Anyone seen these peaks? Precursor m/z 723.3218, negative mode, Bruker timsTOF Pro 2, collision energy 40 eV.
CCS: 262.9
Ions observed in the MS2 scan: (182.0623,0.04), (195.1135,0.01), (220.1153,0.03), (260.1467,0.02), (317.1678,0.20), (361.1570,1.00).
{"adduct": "[2M-H]-", "formula": "C19H23FN2O4", "fragments": "361.1570 C19H22FN2O4-, 182.0623 C9H9FNO2-", "smiles": "O=C(O)CN(Cc1ccc(F)cc1)C(=O)C1CCCN(C(=O)C2CC2)C1"}
